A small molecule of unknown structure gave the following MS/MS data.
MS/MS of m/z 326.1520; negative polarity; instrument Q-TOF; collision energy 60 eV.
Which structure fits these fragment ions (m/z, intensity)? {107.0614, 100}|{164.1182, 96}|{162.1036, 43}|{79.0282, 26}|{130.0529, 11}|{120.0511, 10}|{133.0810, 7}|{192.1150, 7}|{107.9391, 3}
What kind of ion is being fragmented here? [M-H]-
Identify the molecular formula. C15H22FN3O4
Which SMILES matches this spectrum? CCOC(=O)c1[nH]c(C2CCN(C(=O)OCCF)CC2)nc1C
